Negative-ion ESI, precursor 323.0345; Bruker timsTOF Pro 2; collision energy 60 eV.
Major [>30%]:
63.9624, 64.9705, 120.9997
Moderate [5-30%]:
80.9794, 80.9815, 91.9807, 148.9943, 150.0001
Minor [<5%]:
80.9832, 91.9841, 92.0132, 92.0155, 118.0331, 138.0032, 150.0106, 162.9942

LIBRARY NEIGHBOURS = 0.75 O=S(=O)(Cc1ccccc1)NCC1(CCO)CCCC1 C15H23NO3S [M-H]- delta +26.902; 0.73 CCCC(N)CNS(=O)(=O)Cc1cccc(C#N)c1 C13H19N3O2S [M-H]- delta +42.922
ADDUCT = [M-H]-
FORMULA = C11H14F2N2O3S2
FRAGMENTS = 91.9807 CH2NO2S-; 80.9794 C4HS-; 64.9705 HO2S-; 63.9624 O2S-
SMILES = CNS(=O)(=O)c1csc(C(=O)N(CC(F)F)C2CC2)c1
